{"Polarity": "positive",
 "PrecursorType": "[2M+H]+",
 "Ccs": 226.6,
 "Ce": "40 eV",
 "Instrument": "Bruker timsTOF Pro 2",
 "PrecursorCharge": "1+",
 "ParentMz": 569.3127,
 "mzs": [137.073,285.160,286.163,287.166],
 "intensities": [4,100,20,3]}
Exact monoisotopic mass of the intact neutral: 284.1525
Give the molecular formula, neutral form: C17H20N2O2
Main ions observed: 285.160 C17H21N2O2+
Assigned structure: CC(CCc1ccc(O)cc1)NC(=O)Cc1cccnc1
